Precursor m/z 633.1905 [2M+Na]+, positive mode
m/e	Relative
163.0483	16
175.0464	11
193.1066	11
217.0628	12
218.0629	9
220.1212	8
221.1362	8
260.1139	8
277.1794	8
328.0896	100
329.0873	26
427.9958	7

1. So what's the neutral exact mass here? 305.1012
2. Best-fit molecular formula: C14H15N3O5
3. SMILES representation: CC(OC(=O)CCn1c(=O)[nH]c(=O)c2ccccc21)C(N)=O
4. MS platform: Bruker timsTOF Pro 2
5. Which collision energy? 60 eV
6. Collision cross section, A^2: 231.8
